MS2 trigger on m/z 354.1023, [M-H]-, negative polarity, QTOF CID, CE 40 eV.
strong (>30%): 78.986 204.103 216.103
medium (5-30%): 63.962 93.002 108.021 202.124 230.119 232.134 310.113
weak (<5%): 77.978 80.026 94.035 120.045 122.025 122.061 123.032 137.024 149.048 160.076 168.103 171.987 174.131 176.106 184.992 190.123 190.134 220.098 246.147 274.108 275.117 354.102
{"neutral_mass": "355.1090", "precursor_ion": "C16H20NO6S-", "fragments": "310.113 C15H20NO4S-; 230.119 C14H16NO2-; 216.103 C13H14NO2-; 204.103 C12H14NO2-; 78.986 CH3O2S-", "neutral_losses": "CO2 (carbon dioxide) to 310.113", "formula": "C16H21NO6S", "rdbe": "7", "groups": "carboxylic acid, amide, sulfone, pyrrolidine, furan", "smiles": "CS(=O)(=O)Cc1ccc(C(=O)N2C(C(=O)O)CC3CCCCC32)o1"}
